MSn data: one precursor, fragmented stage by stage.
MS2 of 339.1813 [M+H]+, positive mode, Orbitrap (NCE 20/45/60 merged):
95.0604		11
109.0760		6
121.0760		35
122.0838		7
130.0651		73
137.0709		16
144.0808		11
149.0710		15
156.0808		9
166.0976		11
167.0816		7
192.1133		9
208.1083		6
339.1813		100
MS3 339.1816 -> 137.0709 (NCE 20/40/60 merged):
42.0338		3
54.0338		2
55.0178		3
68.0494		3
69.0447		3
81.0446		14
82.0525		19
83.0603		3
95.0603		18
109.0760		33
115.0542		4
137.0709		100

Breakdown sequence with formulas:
C19H23N4O2+ -(C12H14N2O)-> C7H9N2O+
Q: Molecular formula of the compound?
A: C19H22N4O2
Q: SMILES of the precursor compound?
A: O=C(NC(CO)Cc1c[nH]c2ccccc12)C1CCc2nccn2C1
